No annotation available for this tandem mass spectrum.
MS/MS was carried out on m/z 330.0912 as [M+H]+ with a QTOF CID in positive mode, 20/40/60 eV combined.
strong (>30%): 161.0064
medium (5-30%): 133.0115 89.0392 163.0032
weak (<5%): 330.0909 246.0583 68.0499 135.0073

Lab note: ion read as [M+H]+, so M = 330.0912 - 1.0073 = 329.0839 Da.
Elemental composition C16H15N3O3S (+1.6 ppm, RDBE 11), picked from 69 formulas within 10 ppm.
Key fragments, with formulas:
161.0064 C9H5OS+, loss of C7H11N3O2
133.0115 C8H5S+, loss of C8H11N3O3
Likely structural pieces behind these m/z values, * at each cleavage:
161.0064 *C(=O)c1cc2ccccc2s1
133.0115 *c1cc2ccccc2s1
The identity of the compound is Cc1noc(C2CC(O)CN2C(=O)c2cc3ccccc3s2)n1, formula C16H15N3O3S.
